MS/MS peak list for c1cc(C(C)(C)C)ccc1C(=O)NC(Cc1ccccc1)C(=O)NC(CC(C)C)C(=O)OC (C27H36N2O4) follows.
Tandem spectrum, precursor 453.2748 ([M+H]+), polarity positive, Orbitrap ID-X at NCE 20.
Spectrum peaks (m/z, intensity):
faint:
86.096 [C5H12N+]
moderate:
146.117 [C7H16NO2+]
intense:
161.096 [C11H13O+], 280.169 [C19H22NO+], 308.164 [C20H22NO2+]
